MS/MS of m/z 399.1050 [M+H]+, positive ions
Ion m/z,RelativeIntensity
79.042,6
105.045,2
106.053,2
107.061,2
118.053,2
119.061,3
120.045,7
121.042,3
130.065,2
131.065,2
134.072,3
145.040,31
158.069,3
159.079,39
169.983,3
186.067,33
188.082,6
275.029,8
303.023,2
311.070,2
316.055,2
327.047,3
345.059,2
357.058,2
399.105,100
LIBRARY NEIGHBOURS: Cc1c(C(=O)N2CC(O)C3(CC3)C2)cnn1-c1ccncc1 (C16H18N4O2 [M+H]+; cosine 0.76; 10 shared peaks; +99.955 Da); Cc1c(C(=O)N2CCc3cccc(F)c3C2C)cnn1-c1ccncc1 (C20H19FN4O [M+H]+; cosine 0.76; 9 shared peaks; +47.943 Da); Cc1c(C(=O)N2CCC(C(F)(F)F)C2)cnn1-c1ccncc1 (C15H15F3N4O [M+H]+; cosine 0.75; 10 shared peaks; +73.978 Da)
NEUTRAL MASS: 398.0968
FORMULA: C20H19ClN4OS
FRAGMENTS: 188.082 C10H10N3O+, 186.067 C10H8N3O+, 79.042 C5H5N+
SMILES: Cc1c(C(=O)N2CCC(C)Sc3ccc(Cl)cc32)cnn1-c1ccncc1
INSTRUMENT: Bruker timsTOF Pro 2
COLLISION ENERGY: 40 eV
CCS: 199.0
